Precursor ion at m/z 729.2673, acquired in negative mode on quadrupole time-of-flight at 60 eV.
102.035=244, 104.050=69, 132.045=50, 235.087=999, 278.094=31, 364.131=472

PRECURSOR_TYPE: [2M-H]-. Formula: C20H19N3O4. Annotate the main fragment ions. 364.131 C20H18N3O4-, 278.094 C16H12N3O2-, 235.087 C15H11N2O-. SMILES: CC(CNC(=O)c1nn(Cc2ccccc2)c(=O)c2ccccc12)C(=O)O. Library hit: (2S)-3-[(3-benzyl-4-oxo-3,4-dihydrophthalazin-1-yl)formamido]-2-methylpropanoic acid.
